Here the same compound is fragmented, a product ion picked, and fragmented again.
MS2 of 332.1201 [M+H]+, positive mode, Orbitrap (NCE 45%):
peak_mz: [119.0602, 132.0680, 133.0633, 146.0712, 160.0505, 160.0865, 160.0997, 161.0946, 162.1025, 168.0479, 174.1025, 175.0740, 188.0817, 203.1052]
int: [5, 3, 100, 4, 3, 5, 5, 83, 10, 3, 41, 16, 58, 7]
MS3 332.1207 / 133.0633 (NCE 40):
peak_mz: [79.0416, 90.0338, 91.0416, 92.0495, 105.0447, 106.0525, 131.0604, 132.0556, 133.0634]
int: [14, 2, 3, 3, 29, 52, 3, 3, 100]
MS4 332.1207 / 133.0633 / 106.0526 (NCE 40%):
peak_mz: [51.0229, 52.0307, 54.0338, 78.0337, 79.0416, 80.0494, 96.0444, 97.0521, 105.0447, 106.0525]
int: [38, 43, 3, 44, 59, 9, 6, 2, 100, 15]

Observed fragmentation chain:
C17H16F2N3O2+, minus C10H9F2O2 gives C7H7N3+, minus CHN gives C6H6N2+
Q: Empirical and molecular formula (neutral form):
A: C17H15F2N3O2
Q: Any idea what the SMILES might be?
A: c1(OCC(=O)Nc2nc3ccccc3n2CC)ccc(F)cc1F
